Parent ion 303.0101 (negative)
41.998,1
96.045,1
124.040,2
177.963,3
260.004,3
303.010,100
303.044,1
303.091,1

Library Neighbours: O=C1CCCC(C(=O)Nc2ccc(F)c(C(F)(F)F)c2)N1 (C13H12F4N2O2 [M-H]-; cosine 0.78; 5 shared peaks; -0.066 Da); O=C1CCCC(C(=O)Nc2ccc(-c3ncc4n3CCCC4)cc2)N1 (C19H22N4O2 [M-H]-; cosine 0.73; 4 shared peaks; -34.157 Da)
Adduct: [M-H]-
Neutral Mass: 304.0182
Formula: C12H11Cl2FN2O2
Groups: amide, lactam, benzene ring, aryl fluoride, aryl chloride
Smiles: O=C1CCCC(C(=O)Nc2cc(Cl)c(F)c(Cl)c2)N1
Instrument: Orbitrap ID-X
Collision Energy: 20% (normalized)
